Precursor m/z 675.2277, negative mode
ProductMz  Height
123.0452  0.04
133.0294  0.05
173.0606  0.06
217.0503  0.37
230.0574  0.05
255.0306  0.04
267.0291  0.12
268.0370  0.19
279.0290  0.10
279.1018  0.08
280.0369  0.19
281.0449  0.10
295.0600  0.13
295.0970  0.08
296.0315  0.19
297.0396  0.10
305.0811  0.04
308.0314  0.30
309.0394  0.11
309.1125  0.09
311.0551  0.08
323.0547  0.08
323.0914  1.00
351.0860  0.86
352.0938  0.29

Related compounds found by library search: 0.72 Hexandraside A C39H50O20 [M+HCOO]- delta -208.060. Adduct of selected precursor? [M-H]-. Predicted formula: C33H40O15. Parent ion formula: C33H39O15-. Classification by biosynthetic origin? Shikimates and Phenylpropanoids > Flavonoids. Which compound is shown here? Sagittatoside A. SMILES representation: Oc1cc(O)c2c(=O)c(OC3OC(C)C(O)C(O)C3OC3OC(CO)C(O)C(O)C3O)c(-c3ccc(OC)cc3)oc2c1CC=C(C)C. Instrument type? Orbitrap ID-X. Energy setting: NCE 60%.
